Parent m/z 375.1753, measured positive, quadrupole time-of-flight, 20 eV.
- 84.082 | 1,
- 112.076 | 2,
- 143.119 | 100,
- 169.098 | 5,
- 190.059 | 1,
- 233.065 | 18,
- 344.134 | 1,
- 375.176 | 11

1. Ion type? [M+H]+
2. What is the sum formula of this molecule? C15H21F3N6O2
3. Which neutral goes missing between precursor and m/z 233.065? C7H14N2O
4. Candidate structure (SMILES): C1CCN(C(=O)NCCNc2nccc(C(F)(F)F)n2)CC1C(=O)NC
